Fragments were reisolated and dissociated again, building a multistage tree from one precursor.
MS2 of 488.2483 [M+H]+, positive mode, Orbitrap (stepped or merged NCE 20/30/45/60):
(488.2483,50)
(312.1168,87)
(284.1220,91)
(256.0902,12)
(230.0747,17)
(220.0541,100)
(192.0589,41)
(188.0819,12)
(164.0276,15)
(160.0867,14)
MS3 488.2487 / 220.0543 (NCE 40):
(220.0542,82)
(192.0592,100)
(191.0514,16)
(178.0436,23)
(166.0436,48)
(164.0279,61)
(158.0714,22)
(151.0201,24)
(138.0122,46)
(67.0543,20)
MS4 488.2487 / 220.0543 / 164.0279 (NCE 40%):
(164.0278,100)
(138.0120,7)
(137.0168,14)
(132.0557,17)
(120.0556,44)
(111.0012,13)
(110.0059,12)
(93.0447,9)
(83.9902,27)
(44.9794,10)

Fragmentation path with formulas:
C28H34N5OS+, minus C18H24N2 gives C10H10N3OS+, minus C3H4O gives C7H6N3S+
Based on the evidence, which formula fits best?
C28H33N5OS
What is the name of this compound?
2-{3-[4-(3-METHYLPHENYL)PIPERAZINE-1-CARBONYL]PIPERIDIN-1-YL}-3-[(4-METHYLPHENYL)SULFANYL]PYRAZINE
Give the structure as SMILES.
Cc1ccc(Sc2nccnc2N2CCCC(C(=O)N3CCN(c4cccc(C)c4)CC3)C2)cc1
